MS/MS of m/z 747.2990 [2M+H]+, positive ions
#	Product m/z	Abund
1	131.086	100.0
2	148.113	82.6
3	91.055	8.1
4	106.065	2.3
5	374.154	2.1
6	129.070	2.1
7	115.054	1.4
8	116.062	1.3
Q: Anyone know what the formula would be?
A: C19H23N3O3S
Q: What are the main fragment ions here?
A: 148.113 C10H14N+; 131.086 C10H11+; 91.055 C7H7+
Q: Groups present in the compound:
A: sulfonamide; urea; benzene ring
Q: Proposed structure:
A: NS(=O)(=O)c1ccc(CCNC(=O)NC(c2ccccc2)C2CC2)cc1
Q: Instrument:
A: Bruker timsTOF Pro 2
Q: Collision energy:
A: 60 eV
Q: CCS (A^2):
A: 259.3
